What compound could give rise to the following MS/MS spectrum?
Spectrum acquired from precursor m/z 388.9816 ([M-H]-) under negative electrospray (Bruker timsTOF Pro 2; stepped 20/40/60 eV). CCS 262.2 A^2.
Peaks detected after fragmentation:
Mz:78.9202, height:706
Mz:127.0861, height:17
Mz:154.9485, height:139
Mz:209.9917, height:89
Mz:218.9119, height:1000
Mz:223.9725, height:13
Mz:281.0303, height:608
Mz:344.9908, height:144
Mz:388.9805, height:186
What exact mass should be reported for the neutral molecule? 389.9885
Molecular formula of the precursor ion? C13H14BrN2O5S-
Top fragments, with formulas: 344.9908 C12H14BrN2O3S-; 218.9119 C6H4BrO2S-; 78.9202 Br-
What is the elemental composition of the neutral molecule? C13H15BrN2O5S
What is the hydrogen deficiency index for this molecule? 7
Structure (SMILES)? CN(CC(=O)NC1CC1)S(=O)(=O)c1cc(Br)cc(C(=O)O)c1
What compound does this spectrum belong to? 3-bromo-5-{[(cyclopropylcarbamoyl)methyl](methyl)sulfamoyl}benzoic acid
